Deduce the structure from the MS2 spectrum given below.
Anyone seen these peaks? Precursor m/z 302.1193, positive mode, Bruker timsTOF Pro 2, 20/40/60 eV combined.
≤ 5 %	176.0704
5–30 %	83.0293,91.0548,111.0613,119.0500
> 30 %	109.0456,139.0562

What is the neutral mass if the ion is [M+H]+? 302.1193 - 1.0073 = 301.1120 Da.
formula_candidates=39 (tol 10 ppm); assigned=C17H16FNO3; error=+2.0 ppm; rdbe=10
Annotated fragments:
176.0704 C10H10NO2+, loss of C7H7FO
139.0562 C8H8FO+, loss of C9H9NO2
111.0613 C7H8F+, loss of C10H9NO3
109.0456 C7H6F+, loss of C10H11NO3; fluorobenzyl
91.0548 C7H7+, loss of C10H10FNO3; benzyl/tropylium
83.0293 C5H4F+, loss of C12H13NO3
Substructure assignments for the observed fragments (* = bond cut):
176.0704 *CNC(=O)C1COc2ccccc21
139.0562 *Cc1cc(F)ccc1OC
111.0613 *Cc1cc(F)ccc1*
109.0456 *Cc1cc(F)ccc1*
Identified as O1CC(C(=O)NCc2cc(F)ccc2OC)c2ccccc21 (molecular formula C17H16FNO3).
